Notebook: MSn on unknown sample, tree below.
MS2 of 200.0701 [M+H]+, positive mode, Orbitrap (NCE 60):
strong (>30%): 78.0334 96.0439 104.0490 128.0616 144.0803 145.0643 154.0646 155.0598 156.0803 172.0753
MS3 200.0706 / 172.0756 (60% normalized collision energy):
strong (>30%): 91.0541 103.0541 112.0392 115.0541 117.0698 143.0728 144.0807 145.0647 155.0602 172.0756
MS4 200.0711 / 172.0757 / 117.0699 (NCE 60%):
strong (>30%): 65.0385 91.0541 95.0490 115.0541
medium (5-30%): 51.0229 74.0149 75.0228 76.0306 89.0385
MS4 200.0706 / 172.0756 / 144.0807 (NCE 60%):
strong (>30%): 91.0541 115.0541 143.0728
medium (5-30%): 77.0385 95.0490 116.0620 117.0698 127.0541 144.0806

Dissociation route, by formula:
C12H10NO2+, minus CO gives C11H10NO+, minus C2HNO gives C9H9+
C12H10NO2+, minus CO gives C11H10NO+, minus CO gives C10H10N+
What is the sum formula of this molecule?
C12H9NO2
Putative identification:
3-Phenylisonicotinic acid
Putative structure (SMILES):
O=C(O)c1ccncc1-c1ccccc1
